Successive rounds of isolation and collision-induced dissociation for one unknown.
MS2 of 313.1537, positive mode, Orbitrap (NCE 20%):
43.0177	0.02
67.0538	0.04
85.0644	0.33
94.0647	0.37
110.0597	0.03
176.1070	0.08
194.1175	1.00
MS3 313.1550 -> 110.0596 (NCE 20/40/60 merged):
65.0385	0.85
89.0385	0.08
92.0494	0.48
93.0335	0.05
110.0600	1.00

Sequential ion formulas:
C18H21N2O3+ -(C12H13NO2)-> C6H8NO+
- Name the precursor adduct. [M+H]+
- Suggest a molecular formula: C18H20N2O3
- Structure, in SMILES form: O=C(Nc1ccccc1)Nc1ccccc1OCC1CCCO1
